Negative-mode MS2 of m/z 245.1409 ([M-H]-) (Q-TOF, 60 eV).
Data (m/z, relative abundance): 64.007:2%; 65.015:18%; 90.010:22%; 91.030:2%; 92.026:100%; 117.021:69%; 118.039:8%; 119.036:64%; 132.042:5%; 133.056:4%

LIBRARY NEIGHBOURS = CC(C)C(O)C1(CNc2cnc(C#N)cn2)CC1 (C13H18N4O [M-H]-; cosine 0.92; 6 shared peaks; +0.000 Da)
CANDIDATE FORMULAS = C13H18N4O (+0.5 ppm), C13H26S2 (+2.4 ppm), C8H18F4N4 (+5.8 ppm); 7 CHNOPSFCl formulas within 10 ppm
FORMULA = C13H18N4O
PRECURSOR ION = C13H17N4O-
FRAGMENTS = 119.036 C5H3N4-; 118.039 C6H4N3-; 117.021 C5HN4-; 92.026 C4H2N3-; 90.010 C4N3-
GROUPS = nitrile
SMILES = CC(C)C1OCCC1CNc1cnc(C#N)cn1
